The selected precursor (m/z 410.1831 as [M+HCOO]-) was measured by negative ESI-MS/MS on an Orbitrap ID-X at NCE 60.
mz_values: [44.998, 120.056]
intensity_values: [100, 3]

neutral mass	365.1852
formula	C20H23N5O2
precursor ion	C21H24N5O4-
smiles	O=C(NC1CC1)c1ccc(C(=O)N2CCCN(c3cccnn3)CC2)cc1
